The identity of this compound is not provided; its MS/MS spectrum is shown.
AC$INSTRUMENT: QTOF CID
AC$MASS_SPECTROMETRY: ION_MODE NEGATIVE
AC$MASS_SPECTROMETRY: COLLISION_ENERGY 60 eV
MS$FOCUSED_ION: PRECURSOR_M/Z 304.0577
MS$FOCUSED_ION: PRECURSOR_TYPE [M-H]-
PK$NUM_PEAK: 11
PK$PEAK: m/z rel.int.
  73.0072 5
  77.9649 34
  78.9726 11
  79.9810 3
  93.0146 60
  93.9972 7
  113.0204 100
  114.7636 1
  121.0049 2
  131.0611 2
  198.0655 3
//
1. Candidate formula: C11H13F2N3O3S
2. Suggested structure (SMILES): NS(=O)(=O)N1CCN(C(=O)c2ccc(F)c(F)c2)CC1
